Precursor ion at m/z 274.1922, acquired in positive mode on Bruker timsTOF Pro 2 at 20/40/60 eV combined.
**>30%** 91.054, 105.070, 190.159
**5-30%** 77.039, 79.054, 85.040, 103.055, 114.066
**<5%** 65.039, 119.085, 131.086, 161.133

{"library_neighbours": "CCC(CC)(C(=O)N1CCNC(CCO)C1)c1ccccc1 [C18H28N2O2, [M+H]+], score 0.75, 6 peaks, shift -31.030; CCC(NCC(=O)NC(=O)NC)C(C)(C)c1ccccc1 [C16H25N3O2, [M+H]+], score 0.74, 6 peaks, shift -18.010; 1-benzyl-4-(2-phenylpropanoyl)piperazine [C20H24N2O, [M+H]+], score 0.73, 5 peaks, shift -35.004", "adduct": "[M+H]+", "neutral_mass": "273.1841", "candidate_formulas": "C16H23N3O (+3.0 ppm), C11H23F4N3 (+7.7 ppm), C13H27N3OS (-9.4 ppm); 7 CHNOPSFCl formulas within 10 ppm", "formula": "C16H23N3O", "rdbe": "7", "smiles": "Cc1nnc(CNC(Cc2ccccc2)C(C)(C)C)o1"}
